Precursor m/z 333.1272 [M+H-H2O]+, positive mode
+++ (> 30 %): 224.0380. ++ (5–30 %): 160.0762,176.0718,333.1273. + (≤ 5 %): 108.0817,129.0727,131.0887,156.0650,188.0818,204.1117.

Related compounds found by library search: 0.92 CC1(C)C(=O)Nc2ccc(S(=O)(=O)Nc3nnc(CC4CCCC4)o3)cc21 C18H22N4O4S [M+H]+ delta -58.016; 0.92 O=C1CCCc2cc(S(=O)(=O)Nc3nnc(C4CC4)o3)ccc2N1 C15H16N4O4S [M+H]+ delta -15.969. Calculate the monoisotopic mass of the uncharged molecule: 350.1300. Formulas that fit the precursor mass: C17H22N2O4S (+1.3 ppm), C18H15FN6O (+3.9 ppm), C19H23ClO4 (+5.7 ppm), C17H25ClF2OS (+6.3 ppm), C8H21F3N8S2 (+6.3 ppm); 82 CHNOPSFCl formulas within 10 ppm. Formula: C17H22N2O4S. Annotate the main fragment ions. 224.0380 C10H10NO3S+; 160.0762 C10H10NO+. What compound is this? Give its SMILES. O=C1CCCN1c1ccc(S(=O)(=O)N2CCC(O)(C3CC3)C2)cc1. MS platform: Bruker timsTOF Pro 2. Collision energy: 20 eV. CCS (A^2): 184.5.
